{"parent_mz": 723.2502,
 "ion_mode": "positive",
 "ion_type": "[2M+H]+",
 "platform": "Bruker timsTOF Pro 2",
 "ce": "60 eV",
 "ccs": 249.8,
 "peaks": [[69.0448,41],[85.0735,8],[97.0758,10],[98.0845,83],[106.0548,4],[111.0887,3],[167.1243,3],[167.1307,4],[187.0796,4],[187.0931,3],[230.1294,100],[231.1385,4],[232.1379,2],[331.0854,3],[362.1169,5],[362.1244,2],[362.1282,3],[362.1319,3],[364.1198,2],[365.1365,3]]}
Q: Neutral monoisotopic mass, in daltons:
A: 361.1209
Q: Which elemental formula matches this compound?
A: C16H19N5O3S
Q: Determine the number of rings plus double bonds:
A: 10
Q: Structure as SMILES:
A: CN1CCN(S(=O)(=O)Cc2noc3ccccc23)CC1c1ncc[nH]1
Q: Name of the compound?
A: 3-({[3-(1H-imidazol-2-yl)-4-methylpiperazin-1-yl]sulfonyl}methyl)-1,2-benzoxazole
